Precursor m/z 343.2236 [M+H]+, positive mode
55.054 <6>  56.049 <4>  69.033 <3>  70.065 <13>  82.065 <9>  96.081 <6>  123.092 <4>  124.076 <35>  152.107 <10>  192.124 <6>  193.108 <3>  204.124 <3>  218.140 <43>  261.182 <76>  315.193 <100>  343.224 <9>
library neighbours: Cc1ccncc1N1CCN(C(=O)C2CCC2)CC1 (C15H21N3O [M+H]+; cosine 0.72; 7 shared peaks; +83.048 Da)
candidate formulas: C18H34N2S2 (-0.1 ppm), C10H30N8O3S (+0.5 ppm), C23H28F2 (+1.2 ppm), C18H26N6O (-1.4 ppm), C17H30N2O5 (+2.5 ppm); 13 CHNOPSFCl formulas within 5 ppm
formula: C18H26N6O
fragments: 315.193 C16H23N6O+; 261.182 C13H21N6+; 218.140 C11H16N5+; 152.107 C9H14NO+; 124.076 C7H10NO+; 82.065 C5H8N+; 70.065 C4H8N+; 55.054 C4H7+
name: 1-CYCLOBUTANECARBONYL-4-{3-METHYL-5-PROPYL-[1,2,4]TRIAZOLO[4,3-A]PYRIMIDIN-7-YL}PIPERAZINE
smiles: C1CCC1C(=O)N1CCN(c2cc(CCC)n3c(C)nnc3n2)CC1
instrument: Orbitrap ID-X
collision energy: NCE 60%
